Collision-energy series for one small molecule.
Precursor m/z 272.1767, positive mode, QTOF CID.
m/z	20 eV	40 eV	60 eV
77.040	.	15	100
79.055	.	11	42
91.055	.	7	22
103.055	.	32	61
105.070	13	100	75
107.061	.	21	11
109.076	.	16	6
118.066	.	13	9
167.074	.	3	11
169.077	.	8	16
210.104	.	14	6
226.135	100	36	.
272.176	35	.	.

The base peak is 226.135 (C14H16N3+) when the collision energy is low and 77.040 (C6H5+) when it is high.
Which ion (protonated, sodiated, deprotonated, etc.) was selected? [M+H]+
Exercise: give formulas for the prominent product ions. 226.135 C14H16N3+; 210.104 C13H12N3+; 118.066 C8H8N+; 109.076 C6H9N2+; 107.061 C6H7N2+; 105.070 C8H9+; 103.055 C8H7+; 91.055 C7H7+
Provide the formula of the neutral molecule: C16H21N3O
Resolved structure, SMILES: CCOCc1ccccc1CNc1cc(C)c(C)nn1
